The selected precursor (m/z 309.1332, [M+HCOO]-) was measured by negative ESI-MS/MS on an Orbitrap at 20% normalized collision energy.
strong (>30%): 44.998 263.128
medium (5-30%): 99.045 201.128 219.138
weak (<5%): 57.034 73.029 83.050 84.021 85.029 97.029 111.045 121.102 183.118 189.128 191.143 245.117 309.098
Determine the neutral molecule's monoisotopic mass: 264.1362. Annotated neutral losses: CH2O2 (formic acid from the adduct) to 263.128. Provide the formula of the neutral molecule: C15H20O4. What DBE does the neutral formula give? 6. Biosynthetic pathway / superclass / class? Terpenoids > Sesquiterpenoids > Germacrane sesquiterpenoids. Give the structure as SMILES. C=C1C(=O)OC2C=C(C)CCC=C(CO)CC(O)C12. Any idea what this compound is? (6Z,10E)-4-hydroxy-6-(hydroxymethyl)-10-methyl-3-methylidene-3a,4,5,8,9,11a-hexahydrocyclodeca[b]furan-2-one.
